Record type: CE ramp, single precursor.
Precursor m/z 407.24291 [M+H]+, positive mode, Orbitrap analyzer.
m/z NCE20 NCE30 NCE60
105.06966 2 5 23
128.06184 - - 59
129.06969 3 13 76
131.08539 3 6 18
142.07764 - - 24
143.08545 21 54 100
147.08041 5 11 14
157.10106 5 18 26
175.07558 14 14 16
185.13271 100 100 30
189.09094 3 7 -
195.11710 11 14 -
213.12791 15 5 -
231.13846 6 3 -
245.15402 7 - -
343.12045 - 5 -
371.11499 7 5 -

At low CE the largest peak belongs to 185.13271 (C14H17+); by high CE, 143.08545 (C11H11+) is largest.
Question: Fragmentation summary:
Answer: 213.12791 C15H17O+, 195.11710 C15H15+, 185.13271 C14H17+, 175.07558 C11H11O2+, 157.10106 C12H13+, 147.08041 C10H11O+, 143.08545 C11H11+, 142.07764 C11H10+
Question: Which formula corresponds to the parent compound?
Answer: C23H34O6
Question: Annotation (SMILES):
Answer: C=C1C(=O)OC2CC(C)=C(C(C)CCCOC(C)=O)C(OC(=O)CC(C)CC)C12
